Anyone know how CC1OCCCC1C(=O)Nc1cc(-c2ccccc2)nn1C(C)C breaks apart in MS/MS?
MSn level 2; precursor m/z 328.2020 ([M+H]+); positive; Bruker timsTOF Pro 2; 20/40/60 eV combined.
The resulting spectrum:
| m/z | rel. int. | ion |
|---|---|---|
| 77.0391 | 4 | C6H5+ |
| 79.0549 | 2 | C6H7+ |
| 81.0704 | 5 | C6H9+ |
| 91.0548 | 3 | C7H7+ |
| 99.0809 | 9 | C6H11O+ |
| 116.0502 | 3 |  |
| 118.0655 | 7 |  |
| 119.0625 | 2 |  |
| 143.0609 | 6 | C9H7N2+ |
| 160.0873 | 94 | C9H10N3+ |
| 170.0716 | 4 | C10H8N3+ |
| 186.0666 | 23 | C10H8N3O+ |
| 186.1031 | 3 | C11H12N3+ |
| 196.0874 | 5 | C12H10N3+ |
| 202.1342 | 3 | C12H16N3+ |
| 224.1187 | 9 | C14H14N3+ |
| 268.1449 | 7 | C16H18N3O+ |
| 286.1557 | 28 | C16H20N3O2+ |
| 328.2026 | 100 | C19H26N3O2+ |
Ion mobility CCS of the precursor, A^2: 184.6
